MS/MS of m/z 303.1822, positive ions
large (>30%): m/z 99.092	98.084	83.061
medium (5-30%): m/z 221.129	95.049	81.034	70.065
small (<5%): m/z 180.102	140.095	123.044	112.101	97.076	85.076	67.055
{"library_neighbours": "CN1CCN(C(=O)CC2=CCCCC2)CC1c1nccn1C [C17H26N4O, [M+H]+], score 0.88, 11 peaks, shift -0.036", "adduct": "[M+H]+", "neutral_mass": "302.1743", "formula": "C16H22N4O2", "fragments": "99.092 C5H11N2+; 98.084 C5H10N2+; 83.061 C4H7N2+", "smiles": "C1CN(C(=O)CCc2ccoc2)CC(c2nccn2C)N1C", "name": "3-(furan-3-yl)-1-[4-methyl-3-(1-methyl-1H-imidazol-2-yl)piperazin-1-yl]propan-1-one", "instrument": "Bruker timsTOF Pro 2", "collision_energy": "40 eV", "ccs": "162.6"}
